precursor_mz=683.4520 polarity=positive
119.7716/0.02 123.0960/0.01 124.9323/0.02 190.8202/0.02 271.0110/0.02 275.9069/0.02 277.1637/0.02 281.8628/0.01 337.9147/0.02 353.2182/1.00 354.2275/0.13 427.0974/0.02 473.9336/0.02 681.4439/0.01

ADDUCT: [2M+Na]+
NEUTRAL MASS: 330.2307
FORMULA: C20H30N2O2
PRECURSOR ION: C40H60N4NaO4+
INSTRUMENT: Bruker timsTOF Pro 2
COLLISION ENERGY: 60 eV
CCS: 274.2
